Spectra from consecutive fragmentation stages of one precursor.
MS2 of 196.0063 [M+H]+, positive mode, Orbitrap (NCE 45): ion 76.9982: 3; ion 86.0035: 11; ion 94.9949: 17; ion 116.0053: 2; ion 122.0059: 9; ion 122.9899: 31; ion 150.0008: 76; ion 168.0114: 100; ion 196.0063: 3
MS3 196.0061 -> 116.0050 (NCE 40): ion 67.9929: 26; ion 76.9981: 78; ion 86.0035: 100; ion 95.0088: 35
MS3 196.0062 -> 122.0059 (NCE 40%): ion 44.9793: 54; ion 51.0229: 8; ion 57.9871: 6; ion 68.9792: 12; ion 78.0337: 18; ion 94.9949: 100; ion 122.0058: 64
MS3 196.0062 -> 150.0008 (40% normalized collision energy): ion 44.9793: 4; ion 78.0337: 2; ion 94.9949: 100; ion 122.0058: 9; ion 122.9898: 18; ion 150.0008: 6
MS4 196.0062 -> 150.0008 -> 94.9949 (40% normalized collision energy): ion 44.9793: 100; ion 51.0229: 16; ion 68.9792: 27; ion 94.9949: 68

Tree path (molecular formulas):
C8H6NO3S+ -(C2H2O3)-> C6H4NS+
C8H6NO3S+ -(CH2O2)-> C7H4NOS+ -(C2HNO)-> C5H3S+
1. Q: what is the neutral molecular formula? C8H5NO3S
2. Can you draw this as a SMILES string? O=C(O)c1cc2ccsc2c(=O)[nH]1
